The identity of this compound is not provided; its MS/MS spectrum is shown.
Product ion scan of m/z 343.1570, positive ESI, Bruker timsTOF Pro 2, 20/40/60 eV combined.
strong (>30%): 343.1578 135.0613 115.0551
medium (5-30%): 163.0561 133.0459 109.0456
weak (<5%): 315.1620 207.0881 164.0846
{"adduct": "[M+H]+", "formula": "C18H19FN4O2", "smiles": "Nc1nc(O)cc(C2CCN(C(=O)C3(c4ccccc4F)CC3)C2)n1"}
